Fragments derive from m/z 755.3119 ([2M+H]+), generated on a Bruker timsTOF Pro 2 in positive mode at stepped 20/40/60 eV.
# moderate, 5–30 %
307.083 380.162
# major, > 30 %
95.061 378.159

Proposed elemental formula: C17H23N5O3S
Write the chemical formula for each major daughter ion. 378.159 C17H24N5O3S+; 95.061 C5H7N2+
Identify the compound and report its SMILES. Cn1ccnc1CN(C1CC1)S(=O)(=O)c1c[nH]c(C(=O)N2CCCC2)c1
Best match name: N-cyclopropyl-N-[(1-methyl-1H-imidazol-2-yl)methyl]-5-(pyrrolidine-1-carbonyl)-1H-pyrrole-3-sulfonamide
